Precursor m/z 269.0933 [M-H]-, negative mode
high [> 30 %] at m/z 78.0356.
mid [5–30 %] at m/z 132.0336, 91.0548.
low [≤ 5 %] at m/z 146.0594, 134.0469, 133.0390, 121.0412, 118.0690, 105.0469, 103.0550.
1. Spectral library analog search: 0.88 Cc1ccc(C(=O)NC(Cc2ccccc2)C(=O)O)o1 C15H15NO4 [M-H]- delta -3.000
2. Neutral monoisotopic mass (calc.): 270.1004
3. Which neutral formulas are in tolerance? C15H14N2O3 (+0.5 ppm), C10H15ClN6O (+3.7 ppm), C9H19ClN2O5 (+8.6 ppm); 29 CHNOPSFCl formulas within 10 ppm
4. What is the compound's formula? C15H14N2O3
5. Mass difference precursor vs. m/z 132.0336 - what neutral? C8H9O2
6. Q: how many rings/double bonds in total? 10
7. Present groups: carboxylic acid; amide; benzene ring; pyridine
8. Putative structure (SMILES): O=C(NC(Cc1ccccc1)C(=O)O)c1cccnc1
9. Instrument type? Bruker timsTOF Pro 2
10. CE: 40 eV
11. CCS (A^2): 163.3
